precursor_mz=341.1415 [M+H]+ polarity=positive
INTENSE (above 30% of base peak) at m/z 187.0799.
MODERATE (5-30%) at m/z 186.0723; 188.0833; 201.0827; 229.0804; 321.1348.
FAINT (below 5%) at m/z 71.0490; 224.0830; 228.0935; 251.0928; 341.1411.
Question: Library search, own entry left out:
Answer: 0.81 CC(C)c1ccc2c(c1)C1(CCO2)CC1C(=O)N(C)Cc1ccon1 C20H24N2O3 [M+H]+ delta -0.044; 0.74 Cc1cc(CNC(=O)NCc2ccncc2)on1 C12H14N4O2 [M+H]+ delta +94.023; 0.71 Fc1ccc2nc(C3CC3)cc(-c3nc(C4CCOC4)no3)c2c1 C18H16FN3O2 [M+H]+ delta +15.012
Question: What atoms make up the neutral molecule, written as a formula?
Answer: C18H17FN4O2
Question: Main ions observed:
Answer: 321.1348 C18H17N4O2+, 228.0935 C13H11FN3+, 201.0827 C12H10FN2+, 187.0799 C12H10FN+, 186.0723 C12H9FN+
Question: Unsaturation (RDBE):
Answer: 12
Question: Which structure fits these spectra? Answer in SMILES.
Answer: Fc1cc(-c2ccncc2)ccc1CNc1nnc(C2CCCO2)o1
Question: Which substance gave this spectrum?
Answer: N-{[2-fluoro-4-(pyridin-4-yl)phenyl]methyl}-5-(oxolan-2-yl)-1,3,4-oxadiazol-2-amine
Question: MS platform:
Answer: Bruker timsTOF Pro 2
Question: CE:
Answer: 40 eV
Question: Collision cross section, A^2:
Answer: 194.8
